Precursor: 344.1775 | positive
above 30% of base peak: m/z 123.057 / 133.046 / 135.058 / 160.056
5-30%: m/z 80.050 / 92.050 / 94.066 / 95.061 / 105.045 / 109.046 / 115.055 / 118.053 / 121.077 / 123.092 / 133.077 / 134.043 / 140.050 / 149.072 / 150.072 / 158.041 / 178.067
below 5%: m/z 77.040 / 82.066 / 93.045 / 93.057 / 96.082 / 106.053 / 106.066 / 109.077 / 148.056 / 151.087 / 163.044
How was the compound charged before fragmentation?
[M+H]+
What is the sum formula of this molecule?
C19H22FN3O2
Can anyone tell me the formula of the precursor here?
C19H23FN3O2+
Assign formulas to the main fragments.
178.067 C10H9FNO+; 160.056 C10H7FN+; 158.041 C10H5FN+; 150.072 C9H9FN+; 134.043 C8H5FN+; 133.046 C9H6F+; 118.053 C7H6N2+; 109.046 C7H6F+
Indicative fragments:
109.046 = fluorobenzyl
Resolved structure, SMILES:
CC1Cc2c(nn(C)c2C(=O)N2CCc3cccc(F)c3C2)C(C)O1
Which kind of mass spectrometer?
Bruker timsTOF Pro 2
CE:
60 eV
CCS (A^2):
181.7
